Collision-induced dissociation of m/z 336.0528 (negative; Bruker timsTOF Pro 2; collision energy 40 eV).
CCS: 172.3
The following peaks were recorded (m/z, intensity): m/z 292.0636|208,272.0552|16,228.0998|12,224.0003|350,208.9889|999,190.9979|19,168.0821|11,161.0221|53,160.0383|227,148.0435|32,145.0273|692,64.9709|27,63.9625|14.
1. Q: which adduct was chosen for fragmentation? [M-H]-
2. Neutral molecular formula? C13H14F3NO4S
3. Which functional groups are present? carboxylic acid, sulfonamide, benzene ring, piperidine, trifluoromethyl
4. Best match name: 1-[3-(trifluoromethyl)benzenesulfonyl]piperidine-4-carboxylic acid
5. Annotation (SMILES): O=C(O)C1CCN(S(=O)(=O)c2cccc(C(F)(F)F)c2)CC1
